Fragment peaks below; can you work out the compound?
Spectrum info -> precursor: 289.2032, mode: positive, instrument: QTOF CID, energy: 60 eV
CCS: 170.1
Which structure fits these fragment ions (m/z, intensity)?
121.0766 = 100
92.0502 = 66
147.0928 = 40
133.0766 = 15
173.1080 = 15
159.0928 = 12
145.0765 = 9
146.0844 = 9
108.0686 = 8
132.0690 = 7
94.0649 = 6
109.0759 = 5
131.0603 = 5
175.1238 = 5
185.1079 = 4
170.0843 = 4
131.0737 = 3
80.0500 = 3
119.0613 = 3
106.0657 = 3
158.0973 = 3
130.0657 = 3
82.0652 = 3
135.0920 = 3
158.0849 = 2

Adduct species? [M+H]+
Formula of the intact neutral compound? C16H24N4O
Record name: (3R)-1-[1-(5-methylpyridin-2-yl)piperidine-4-carbonyl]pyrrolidin-3-amine
Annotation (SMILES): Cc1ccc(N2CCC(C(=O)N3CCC(N)C3)CC2)nc1
